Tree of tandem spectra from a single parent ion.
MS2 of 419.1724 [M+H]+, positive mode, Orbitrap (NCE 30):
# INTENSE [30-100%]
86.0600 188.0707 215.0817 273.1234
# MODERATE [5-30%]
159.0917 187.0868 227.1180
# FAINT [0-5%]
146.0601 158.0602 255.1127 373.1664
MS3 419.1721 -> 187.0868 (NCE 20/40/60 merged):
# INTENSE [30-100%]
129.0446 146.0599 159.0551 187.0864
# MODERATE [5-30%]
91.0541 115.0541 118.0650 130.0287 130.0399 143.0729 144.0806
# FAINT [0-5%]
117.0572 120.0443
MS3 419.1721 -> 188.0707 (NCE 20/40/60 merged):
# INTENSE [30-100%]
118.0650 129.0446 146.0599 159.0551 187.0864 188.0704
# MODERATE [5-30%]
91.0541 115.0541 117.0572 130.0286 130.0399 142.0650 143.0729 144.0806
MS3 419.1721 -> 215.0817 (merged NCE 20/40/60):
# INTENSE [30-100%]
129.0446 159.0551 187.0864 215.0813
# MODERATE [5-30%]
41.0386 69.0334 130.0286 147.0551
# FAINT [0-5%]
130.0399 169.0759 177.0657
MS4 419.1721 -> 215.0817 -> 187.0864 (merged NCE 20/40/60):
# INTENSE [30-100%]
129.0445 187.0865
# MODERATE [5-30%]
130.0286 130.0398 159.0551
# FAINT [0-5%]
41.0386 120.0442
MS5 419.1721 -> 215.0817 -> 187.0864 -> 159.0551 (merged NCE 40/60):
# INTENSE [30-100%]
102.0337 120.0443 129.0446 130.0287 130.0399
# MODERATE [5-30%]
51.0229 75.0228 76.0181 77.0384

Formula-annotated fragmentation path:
C23H23N4O4+ -(C12H12N2O3)-> C11H11N2O+
C23H23N4O4+ -(C12H13N3O2)-> C11H10NO2+
C23H23N4O4+ -(C11H12N2O2)-> C12H11N2O2+ -(CO)-> C11H11N2O+ -(C2H4)-> C9H7N2O+
Question: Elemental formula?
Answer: C23H22N4O4
Question: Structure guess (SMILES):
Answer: O=C(CCCn1cnc2ccccc2c1=O)NC(Cc1c[nH]c2ccccc12)C(=O)O
